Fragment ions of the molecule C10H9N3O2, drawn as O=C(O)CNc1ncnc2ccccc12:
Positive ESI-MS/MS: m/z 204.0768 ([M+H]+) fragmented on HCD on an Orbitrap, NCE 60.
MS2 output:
95.049 5
104.049 23
129.045 17
130.040 2
130.053 7
131.060 83
157.064 54
158.071 100
